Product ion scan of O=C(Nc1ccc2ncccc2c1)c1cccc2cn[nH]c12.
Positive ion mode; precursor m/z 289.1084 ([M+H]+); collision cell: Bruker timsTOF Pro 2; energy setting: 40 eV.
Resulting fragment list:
90.034 4%
117.045 17%
128.050 3%
145.041 61%
145.077 100%
146.061 12%
171.056 20%
289.109 4%
Ion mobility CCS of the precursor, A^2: 168.0
